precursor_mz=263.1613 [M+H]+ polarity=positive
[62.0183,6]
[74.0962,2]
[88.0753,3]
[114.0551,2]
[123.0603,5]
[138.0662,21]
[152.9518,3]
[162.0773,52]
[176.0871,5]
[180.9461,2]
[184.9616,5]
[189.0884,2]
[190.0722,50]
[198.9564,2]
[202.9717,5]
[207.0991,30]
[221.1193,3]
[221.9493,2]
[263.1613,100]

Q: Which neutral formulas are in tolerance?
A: C12H18N6O (-0.7 ppm), C12H26N2S2 (+1.1 ppm), C17H20F2 (+2.7 ppm), C7H18F4N6 (+4.3 ppm), C11H22N2O5 (+4.4 ppm); 6 CHNOPSFCl formulas within 5 ppm
Q: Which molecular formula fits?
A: C12H18N6O
Q: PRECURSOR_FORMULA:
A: C12H19N6O+
Q: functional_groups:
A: amide; imidazole; pyrimidine
Q: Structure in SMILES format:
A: CC(Nc1ncnc2nc[nH]c12)C(=O)NC(C)(C)C
Q: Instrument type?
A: Orbitrap ID-X
Q: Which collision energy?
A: NCE 20
